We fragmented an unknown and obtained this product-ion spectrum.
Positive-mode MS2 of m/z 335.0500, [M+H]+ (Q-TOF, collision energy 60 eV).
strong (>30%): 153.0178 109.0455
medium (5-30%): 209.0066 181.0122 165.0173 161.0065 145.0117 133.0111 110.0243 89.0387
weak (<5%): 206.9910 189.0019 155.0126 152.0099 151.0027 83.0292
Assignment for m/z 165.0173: C9H6FS+
Class-specific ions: 109.0455 = fluorobenzyl
Deduce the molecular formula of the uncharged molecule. C15H11FN2O4S
Double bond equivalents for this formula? 11
Which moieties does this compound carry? carboxylic acid; amide; benzene ring; thiophene; aryl fluoride
Top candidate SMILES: Cc1ocnc1C(=O)NCc1c(C(=O)O)sc2cccc(F)c12
